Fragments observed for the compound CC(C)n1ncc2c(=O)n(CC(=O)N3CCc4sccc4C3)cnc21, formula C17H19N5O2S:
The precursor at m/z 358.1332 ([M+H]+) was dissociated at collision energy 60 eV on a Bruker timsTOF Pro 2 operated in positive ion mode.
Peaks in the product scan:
{"mass_to_charge": [77.0394,94.0405,94.0652,105.0574,111.0266,119.0356,120.0198,121.0125,121.0513,122.0353,123.0149,123.0267,136.0221,138.0377,149.0462,152.0538,161.0829,177.0415,191.0932,206.0681], "abundance": [2,5,3,5,34,41,90,3,12,29,2,15,4,43,100,15,17,6,18,9], "ion": ["","","","","C6H7S+","C5H3N4+","C5H2N3O+","C7H5S+","C5H5N4+","","C6H5NS+","C7H7S+","C7H6NS+","C7H8NS+","C6H5N4O+","C8H10NS+","C8H9N4+","C7H5N4O2+","C9H11N4O+","C8H8N5O2+"]}
Ion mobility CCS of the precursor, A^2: 191.4
